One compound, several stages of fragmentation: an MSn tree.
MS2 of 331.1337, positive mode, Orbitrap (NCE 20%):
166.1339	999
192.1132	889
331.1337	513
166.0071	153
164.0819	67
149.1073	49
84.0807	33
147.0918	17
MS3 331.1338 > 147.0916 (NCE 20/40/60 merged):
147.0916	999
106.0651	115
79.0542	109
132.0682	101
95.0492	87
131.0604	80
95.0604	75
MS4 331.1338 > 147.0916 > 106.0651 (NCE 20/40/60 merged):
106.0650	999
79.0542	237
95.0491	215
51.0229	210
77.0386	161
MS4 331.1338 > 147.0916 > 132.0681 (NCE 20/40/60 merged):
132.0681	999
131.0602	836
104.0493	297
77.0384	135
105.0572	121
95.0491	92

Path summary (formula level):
C15H19N6OS+ -(C6H8N4OS)-> C9H11N2+ -(C2H3N)-> C7H8N+
C15H19N6OS+ -(C6H8N4OS)-> C9H11N2+ -(CH3)-> C8H8N2+
{"adduct": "[M+H]+", "formula": "C15H18N6OS", "smiles": "Cc1nsc(NC(=O)N2CCC(c3cnn(C)c3)CC2)c1C#N"}
